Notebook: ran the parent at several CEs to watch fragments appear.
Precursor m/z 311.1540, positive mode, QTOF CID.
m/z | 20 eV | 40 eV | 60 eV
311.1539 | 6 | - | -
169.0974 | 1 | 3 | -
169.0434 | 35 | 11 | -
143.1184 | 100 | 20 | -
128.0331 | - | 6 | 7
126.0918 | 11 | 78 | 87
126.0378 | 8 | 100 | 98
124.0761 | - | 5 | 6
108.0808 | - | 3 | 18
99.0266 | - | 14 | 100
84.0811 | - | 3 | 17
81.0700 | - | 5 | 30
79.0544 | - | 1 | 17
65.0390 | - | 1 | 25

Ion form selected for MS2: [M+H]+
Which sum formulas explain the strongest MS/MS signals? 169.0434 C7H9N2OS+, 143.1184 C7H15N2O+, 126.0918 C7H12NO+, 126.0378 C6H8NS+, 108.0808 C7H10N+, 84.0811 C5H10N+, 81.0700 C6H9+, 79.0544 C6H7+
Give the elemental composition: C14H22N4O2S
Q: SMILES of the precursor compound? CCc1cnc(CNC(=O)N2CCCC(CC(N)=O)C2)s1
